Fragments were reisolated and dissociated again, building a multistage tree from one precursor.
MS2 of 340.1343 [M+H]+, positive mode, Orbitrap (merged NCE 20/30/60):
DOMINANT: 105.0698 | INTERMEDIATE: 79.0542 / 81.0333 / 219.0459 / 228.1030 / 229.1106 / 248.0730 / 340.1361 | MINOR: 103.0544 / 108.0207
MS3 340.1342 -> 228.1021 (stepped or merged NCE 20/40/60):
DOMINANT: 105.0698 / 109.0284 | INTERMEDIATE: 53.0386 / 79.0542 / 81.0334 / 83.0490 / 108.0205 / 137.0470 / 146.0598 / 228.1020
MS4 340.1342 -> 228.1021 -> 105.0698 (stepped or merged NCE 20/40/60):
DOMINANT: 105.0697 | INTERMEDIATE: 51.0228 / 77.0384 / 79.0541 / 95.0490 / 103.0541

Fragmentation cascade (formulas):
C20H19FNO3+ -(C6H5FO)-> C14H14NO2+ -(C6H5NO2)-> C8H9+
1. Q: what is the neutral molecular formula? C20H18FNO3
2. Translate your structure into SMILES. Cc1ccc(CNC(=O)c2ccc(COc3ccc(F)cc3)o2)cc1
